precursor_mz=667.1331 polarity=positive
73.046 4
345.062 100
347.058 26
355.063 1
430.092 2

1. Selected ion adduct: [2M+Na]+
2. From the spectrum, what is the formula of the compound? C15H15ClN2O4
3. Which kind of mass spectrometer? Bruker timsTOF Pro 2
4. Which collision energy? stepped 20/40/60 eV
5. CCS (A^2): 242.6
